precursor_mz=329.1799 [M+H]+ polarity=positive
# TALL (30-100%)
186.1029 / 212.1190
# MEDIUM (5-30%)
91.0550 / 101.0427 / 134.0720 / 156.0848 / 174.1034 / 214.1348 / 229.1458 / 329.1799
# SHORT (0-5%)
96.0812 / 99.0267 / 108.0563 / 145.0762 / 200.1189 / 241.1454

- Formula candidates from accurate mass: C18H24N4S (+1.4 ppm), C14H29FO5S (+2.0 ppm), C12H29ClN4O2S (+8.1 ppm); 36 CHNOPSFCl formulas within 10 ppm
- Give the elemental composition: C18H24N4S
- Formula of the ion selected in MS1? C18H25N4S+
- Substructure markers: 91.0550 = benzyl/tropylium
- Proposed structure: c1ccc(Cc2nnc3n2CC(NC2CCSCC2)CC3)cc1
- Annotated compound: 3-benzyl-N-(thian-4-yl)-5H,6H,7H,8H-[1,2,4]triazolo[4,3-a]pyridin-6-amine
- MS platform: Bruker timsTOF Pro 2
- Collision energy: 40 eV
- Collision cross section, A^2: 179.9
